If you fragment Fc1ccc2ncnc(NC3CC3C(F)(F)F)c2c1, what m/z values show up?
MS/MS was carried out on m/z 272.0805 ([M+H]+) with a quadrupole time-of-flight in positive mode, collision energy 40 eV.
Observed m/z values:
147.0358 26 <C8H4FN2+>
175.0669 34 <C10H8FN2+>
187.0674 29 <C11H8FN2+>
188.0635 33 <C10H7FN3+>
205.0581 32
212.0626 47 <C12H7FN3+>
225.0643 39
232.0689 100 <C12H8F2N3+>
